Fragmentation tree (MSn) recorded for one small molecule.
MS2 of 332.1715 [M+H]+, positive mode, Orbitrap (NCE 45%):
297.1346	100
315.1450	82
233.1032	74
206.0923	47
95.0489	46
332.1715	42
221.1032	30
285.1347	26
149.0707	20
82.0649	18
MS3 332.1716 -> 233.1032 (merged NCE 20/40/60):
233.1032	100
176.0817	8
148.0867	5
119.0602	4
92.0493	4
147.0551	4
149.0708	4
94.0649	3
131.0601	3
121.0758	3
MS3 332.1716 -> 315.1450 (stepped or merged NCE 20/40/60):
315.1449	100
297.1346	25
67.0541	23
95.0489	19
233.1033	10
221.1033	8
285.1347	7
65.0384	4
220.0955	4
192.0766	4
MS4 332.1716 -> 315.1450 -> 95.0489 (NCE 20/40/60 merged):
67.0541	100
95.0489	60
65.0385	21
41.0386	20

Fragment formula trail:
C16H22N5O3+ -(C5H9NO)-> C11H13N4O2+
C16H22N5O3+ -(H3N)-> C16H19N4O3+ -(C10H12N4O2)-> C6H7O+
Formula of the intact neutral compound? C16H21N5O3
Q: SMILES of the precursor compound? Cc1cnc2c(c1N1CCC(C(N)=O)CC1)c(=O)n(C)c(=O)n2C
